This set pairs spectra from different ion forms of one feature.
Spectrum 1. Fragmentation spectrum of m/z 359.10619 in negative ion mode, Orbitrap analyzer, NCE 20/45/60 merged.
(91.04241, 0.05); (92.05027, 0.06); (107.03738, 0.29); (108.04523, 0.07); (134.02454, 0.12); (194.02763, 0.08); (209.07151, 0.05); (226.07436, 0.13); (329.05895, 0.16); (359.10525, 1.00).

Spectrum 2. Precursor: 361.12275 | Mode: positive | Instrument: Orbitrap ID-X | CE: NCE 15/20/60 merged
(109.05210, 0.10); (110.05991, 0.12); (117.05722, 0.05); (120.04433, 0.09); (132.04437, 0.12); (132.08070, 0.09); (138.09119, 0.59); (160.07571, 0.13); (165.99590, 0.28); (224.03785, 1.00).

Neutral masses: 360.1135 from 359.10619 as [M-H]-; 360.1155 from 361.12275 as [M+H]+.
Q: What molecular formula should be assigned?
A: C18H20N2O4S
Q: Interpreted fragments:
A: from the [M-H]- precursor, 329.05895 C16H13N2O4S-, 226.07436 C13H10N2O2-, 194.02763 C9H8NO2S-, 134.02454 C7H4NO2-, 107.03738 C6H5NO-
Q: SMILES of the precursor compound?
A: CCOc1ccccc1NC(=O)c1ccccc1NS(=O)(=O)C1CC1
